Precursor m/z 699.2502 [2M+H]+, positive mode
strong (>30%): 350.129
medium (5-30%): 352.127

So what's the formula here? C15H19N5O3S. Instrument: Bruker timsTOF Pro 2. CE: 40 eV. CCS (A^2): 240.4.
